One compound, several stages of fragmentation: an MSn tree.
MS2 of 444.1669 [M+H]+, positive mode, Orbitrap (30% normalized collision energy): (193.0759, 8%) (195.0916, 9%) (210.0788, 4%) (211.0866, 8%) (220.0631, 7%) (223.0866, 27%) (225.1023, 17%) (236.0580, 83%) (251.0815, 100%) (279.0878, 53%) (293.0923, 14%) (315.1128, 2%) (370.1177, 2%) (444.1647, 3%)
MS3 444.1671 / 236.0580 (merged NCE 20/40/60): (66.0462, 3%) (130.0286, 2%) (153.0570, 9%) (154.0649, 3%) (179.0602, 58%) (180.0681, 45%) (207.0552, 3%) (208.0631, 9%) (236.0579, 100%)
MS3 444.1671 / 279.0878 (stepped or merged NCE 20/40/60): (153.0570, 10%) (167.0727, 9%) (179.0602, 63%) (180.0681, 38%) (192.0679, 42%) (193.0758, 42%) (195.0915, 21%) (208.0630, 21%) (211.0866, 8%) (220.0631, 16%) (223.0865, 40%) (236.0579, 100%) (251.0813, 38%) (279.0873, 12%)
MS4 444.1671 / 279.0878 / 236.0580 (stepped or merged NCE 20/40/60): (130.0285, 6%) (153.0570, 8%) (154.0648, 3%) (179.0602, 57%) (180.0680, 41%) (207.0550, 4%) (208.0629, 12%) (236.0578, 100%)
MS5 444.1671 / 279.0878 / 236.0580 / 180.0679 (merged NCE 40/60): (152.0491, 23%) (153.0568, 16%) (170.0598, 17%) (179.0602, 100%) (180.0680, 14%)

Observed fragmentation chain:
C24H22N5O4+, minus C9H11NO2 gives C15H11N4O2+, minus CH3N2 gives C14H8N2O2+, minus C2O2 gives C12H8N2+
- What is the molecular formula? C24H21N5O4
- Structure, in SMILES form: c1c(NC(=O)c2nnn(-c3ccccc3OC)c2-c2ccccn2)cccc1C(=O)OCC
